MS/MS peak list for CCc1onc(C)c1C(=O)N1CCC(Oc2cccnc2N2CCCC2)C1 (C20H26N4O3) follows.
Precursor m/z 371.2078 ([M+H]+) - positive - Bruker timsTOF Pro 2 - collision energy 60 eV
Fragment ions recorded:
68.0497 2%; 70.0653 4%; 78.0338 2%; 82.0290 49%; 94.0288 6%; 95.0367 3%; 96.0446 4%; 109.0525 2%; 111.0558 13%; 121.0398 6%; 122.0604 4%; 123.0558 100%; 135.0556 8%; 137.0709 3%; 138.0554 11%; 148.0632 3%; 163.0872 45%; 165.1027 53%
Collision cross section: 187.5
